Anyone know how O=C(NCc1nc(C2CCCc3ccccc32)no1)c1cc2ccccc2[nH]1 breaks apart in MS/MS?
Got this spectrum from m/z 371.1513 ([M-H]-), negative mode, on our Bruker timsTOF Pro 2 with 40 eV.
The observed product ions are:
tall [30-100%]: m/z 116.0506,171.0571
medium [5-30%]: m/z 96.0212,141.0455,144.0452,159.0566,198.0438
short [0-5%]: m/z 115.0426,143.0369,155.0376,169.0412,197.0584
Ion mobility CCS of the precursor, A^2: 198.7
